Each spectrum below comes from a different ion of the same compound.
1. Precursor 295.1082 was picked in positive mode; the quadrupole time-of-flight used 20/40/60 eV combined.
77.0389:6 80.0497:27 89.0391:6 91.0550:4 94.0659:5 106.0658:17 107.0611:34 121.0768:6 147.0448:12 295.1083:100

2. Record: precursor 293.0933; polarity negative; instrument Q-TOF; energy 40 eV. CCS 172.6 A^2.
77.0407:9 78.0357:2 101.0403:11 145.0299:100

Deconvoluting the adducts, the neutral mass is 294.1009 from 295.1082 as [M+H]+; 294.1006 from 293.0933 as [M-H]-.
Question: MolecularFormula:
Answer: C17H14N2O3
Question: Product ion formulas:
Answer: from the [M+H]+ precursor, 147.0448 C9H7O2+; 121.0768 C7H9N2+; 107.0611 C6H7N2+; 106.0658 C7H8N+; 80.0497 C5H6N+
Question: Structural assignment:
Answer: CC(NC(=O)c1cc(=O)c2ccccc2o1)c1ccncc1
